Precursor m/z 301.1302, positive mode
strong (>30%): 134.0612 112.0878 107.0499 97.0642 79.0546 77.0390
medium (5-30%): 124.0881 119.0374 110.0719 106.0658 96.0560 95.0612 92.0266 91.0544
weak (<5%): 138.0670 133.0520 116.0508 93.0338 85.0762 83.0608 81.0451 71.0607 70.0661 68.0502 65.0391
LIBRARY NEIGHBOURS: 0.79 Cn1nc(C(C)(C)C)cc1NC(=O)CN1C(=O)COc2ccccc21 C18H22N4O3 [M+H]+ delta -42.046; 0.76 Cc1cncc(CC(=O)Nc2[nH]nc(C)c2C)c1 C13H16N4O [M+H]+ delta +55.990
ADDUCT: [M+H]+
CANDIDATE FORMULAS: C8H22ClN6O2P (-0.4 ppm), C15H16N4O3 (+2.3 ppm), C8H21FN6OS2 (+9.0 ppm); 37 CHNOPSFCl formulas within 10 ppm
FORMULA: C15H16N4O3
FRAGMENTS: 134.0612 C8H8NO+; 112.0878 C5H10N3+; 107.0499 C7H7O+; 79.0546 C6H7+; 77.0390 C6H5+
DIAGNOSTIC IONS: 77.0390 = phenyl
GROUPS: amide; lactam; benzene ring; pyrazole
SMILES: Cc1cc(NC(=O)CN2C(=O)COc3ccccc32)n(C)n1
NAME: N-(1,3-dimethyl-1H-pyrazol-5-yl)-2-(3-oxo-3,4-dihydro-2H-1,4-benzoxazin-4-yl)acetamide
INSTRUMENT: Bruker timsTOF Pro 2
COLLISION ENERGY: 60 eV
CCS: 170.7
